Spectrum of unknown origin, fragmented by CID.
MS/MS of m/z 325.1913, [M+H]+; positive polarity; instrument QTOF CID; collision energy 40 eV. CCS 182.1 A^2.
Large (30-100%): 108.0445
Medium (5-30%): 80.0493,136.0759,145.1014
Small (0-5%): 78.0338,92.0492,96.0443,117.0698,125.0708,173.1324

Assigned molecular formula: C20H24N2O2. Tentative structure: CCOc1ncccc1CNC(=O)Cc1ccc2c(c1)CCCC2. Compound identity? N-[(2-ethoxypyridin-3-yl)methyl]-2-(5,6,7,8-tetrahydronaphthalen-2-yl)acetamide.
